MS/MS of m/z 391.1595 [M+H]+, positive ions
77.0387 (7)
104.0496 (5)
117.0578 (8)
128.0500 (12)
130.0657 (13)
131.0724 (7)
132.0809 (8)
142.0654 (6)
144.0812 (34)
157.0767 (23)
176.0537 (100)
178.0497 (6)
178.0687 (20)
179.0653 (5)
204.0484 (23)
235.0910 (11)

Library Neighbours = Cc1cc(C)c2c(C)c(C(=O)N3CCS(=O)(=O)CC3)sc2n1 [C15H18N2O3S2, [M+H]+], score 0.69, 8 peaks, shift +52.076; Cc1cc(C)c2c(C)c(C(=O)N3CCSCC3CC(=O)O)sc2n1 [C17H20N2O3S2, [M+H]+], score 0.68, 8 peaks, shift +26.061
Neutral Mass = 390.1514
Candidate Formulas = C15H28F2O7S (-0.4 ppm), C22H22N4OS (+2.0 ppm), C16H24F2N4O3S (-3.8 ppm), C17H28FN2O3PS (-5.1 ppm), C22H25F2O2P (-9.7 ppm); 122 CHNOPSFCl formulas within 10 ppm
Formula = C22H22N4OS
Precursor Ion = C22H23N4OS+
Fragments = 204.0484 C11H10NOS+, 178.0687 C10H12NS+, 176.0537 C10H10NS+, 157.0767 C10H9N2+, 128.0500 C9H6N+
Smiles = s1c(C(=O)N(C)Cc2cnn(-c3ccccc3)c2)c(C)c2c(C)cc(C)nc12
Name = N,3,4,6-tetramethyl-N-[(1-phenyl-1H-pyrazol-4-yl)methyl]thieno[2,3-b]pyridine-2-carboxamide
Instrument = Bruker timsTOF Pro 2
Collision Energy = 60 eV
Ccs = 195.2
